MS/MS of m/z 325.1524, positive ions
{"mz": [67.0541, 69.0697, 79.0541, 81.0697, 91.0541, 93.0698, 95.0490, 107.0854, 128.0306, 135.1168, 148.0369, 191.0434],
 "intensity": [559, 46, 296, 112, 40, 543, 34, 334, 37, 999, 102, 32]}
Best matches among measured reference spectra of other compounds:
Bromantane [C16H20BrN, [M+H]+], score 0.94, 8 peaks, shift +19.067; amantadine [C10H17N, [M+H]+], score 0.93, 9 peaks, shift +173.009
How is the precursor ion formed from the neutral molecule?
[M+H]+
Molecular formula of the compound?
C17H19F3N2O
MS2 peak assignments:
191.0434 C7H6F3N2O+; 148.0369 C6H5F3N+; 135.1168 C10H15+; 128.0306 C6H4F2N+; 107.0854 C8H11+; 93.0698 C7H9+; 81.0697 C6H9+; 79.0541 C6H7+
Candidate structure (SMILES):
N(C(=O)Nc1ccc(F)c(F)c1F)C12CC3CC(CC(C3)C1)C2
Which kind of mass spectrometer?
Orbitrap ID-X
Which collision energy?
NCE 60
